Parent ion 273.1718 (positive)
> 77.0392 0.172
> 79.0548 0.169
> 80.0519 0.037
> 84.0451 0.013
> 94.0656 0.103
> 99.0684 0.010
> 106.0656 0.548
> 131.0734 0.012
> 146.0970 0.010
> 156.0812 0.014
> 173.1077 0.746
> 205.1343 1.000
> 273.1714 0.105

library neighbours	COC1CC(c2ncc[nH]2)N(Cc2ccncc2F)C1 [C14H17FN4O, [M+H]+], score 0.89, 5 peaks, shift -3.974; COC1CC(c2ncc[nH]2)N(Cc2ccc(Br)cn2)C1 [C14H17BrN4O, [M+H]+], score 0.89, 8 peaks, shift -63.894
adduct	[M+H]+
formula	C15H20N4O
precursor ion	C15H21N4O+
fragments	205.1343 C12H17N2O+, 173.1077 C11H13N2+, 106.0656 C7H8N+, 94.0656 C6H8N+, 77.0392 C6H5+
smiles	[nH]1ccnc1C1CC(OC)CN1Cc1cccc(C)n1
instrument	Bruker timsTOF Pro 2
collision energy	stepped 20/40/60 eV
ccs	160.6
